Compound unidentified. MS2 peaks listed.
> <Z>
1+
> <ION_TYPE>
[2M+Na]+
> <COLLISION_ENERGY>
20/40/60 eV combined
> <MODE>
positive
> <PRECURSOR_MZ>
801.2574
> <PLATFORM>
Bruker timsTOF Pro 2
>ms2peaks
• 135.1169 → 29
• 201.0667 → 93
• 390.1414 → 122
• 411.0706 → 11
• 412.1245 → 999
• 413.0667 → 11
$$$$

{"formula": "C20H18F3N3O2", "smiles": "Cc1ccc(-n2[nH]c(C(=O)NC(Cc3ccccc3)C(F)(F)F)cc2=O)cc1"}
